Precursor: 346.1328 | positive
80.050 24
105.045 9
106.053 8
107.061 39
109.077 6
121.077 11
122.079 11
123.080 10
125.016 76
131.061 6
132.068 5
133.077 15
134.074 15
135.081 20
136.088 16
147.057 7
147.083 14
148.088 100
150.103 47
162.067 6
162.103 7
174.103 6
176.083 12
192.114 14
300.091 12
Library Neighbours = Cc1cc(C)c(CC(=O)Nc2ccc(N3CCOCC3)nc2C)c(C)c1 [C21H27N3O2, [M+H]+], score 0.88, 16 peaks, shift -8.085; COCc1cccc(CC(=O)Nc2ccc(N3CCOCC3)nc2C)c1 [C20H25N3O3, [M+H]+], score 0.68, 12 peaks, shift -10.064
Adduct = [M+H]+
Formula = C18H20ClN3O2
Fragments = 150.103 C8H12N3+, 148.088 C8H10N3+, 125.016 C7H6Cl+
Groups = amide, benzene ring, pyridine, morpholine, aryl chloride
Smiles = C1CN(c2ccc(NC(=O)Cc3ccccc3Cl)c(C)n2)CCO1
Instrument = Bruker timsTOF Pro 2
Collision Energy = 60 eV
Ccs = 186.6
